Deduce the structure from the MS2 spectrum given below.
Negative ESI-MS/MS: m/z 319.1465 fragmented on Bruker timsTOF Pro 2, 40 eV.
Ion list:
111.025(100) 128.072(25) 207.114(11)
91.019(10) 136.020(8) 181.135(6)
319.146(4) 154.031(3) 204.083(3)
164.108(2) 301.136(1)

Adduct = [M-H]-
Formula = C17H21FN2O3
Smiles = O=C(NC1(C(=O)NCC2CC2)CCCC1)c1c(O)cccc1F
